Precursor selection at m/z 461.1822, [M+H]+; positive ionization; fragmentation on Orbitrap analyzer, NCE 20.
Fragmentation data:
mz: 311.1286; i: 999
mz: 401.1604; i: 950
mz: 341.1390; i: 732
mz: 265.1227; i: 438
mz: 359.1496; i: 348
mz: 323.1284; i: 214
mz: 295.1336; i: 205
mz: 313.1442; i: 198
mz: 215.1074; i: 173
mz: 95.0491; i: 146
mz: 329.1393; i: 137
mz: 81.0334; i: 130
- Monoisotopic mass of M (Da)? 460.1733
- Determine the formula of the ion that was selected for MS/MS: C24H29O9+
- What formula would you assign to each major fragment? 401.1604 C22H25O7+; 341.1390 C20H21O5+; 311.1286 C19H19O4+
- What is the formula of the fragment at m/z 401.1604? C22H25O7+
- Neutral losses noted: C2H4O2 (acetic acid) to 401.1604
- What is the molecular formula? C24H28O9
- Sum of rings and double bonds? 11
- Which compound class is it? Prenol lipids / Terpene lactones
- Assign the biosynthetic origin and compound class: Terpenoids > Diterpenoids
- Functional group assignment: ester, lactone, ketone, furan, epoxide
- What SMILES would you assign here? C1(OC(C)=O)CCC2C3(CC(c4ccoc4)OC3=O)C(C)CC(=O)C2(COC(C)=O)C12CO2
- What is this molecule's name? Teucryeminone
- Documented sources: Teucrium yemense, Teucrium brevifolium
